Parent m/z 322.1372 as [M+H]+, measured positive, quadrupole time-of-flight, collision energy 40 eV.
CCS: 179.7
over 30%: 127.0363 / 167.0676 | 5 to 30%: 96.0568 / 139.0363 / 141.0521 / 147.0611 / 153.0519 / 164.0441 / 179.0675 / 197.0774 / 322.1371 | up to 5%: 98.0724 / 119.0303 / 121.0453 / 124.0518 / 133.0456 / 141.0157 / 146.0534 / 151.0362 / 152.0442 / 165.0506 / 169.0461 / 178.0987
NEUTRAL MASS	321.1289
FORMULA	C16H17F2N3O2
RDBE	9
SMILES	C1CC(C(=O)Nc2cnn(C)c2)(c2ccc(F)cc2F)CCO1
NAME	4-(2,4-difluorophenyl)-N-(1-methyl-1H-pyrazol-4-yl)oxane-4-carboxamide
